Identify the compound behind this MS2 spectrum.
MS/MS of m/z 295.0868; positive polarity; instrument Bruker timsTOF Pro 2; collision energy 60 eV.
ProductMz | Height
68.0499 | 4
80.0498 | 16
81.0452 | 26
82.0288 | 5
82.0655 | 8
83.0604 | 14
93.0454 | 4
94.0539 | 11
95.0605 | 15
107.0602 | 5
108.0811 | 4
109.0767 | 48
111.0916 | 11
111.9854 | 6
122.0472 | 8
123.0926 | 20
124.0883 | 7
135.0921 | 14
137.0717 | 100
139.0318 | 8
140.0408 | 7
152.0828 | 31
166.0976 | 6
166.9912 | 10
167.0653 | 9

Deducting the [M+H]+ adduct from the precursor gives 295.0868 - 1.0073 = 294.0795 Da.
Mass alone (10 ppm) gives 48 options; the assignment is C12H14N4O3S, error +2.9 ppm, RDBE 8.
Going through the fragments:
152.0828 C7H10N3O+, loss of C5H5NO2S
137.0717 C7H9N2O+, loss of C5H6N2O2S
109.0767 C6H9N2+, loss of C6H6N2O3S
81.0452 C4H5N2+, loss of C8H10N2O3S
80.0498 C5H6N+, loss of C7H9N3O3S
The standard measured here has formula C12H14N4O3S and structure CCc1cc(C(=O)NCc2nc(C(=O)O)cs2)n(C)n1.
